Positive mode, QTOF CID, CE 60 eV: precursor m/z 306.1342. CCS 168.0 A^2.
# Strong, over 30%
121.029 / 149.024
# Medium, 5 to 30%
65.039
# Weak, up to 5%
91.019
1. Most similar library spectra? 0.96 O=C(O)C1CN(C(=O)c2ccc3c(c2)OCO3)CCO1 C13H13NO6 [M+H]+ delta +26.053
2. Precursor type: [M+H]+
3. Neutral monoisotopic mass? 305.1263
4. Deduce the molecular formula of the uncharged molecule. C16H19NO5
5. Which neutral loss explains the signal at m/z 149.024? C8H15NO2
6. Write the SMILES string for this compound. COC(=O)C1(NC(=O)c2ccc3c(c2)OCO3)CCCCC1
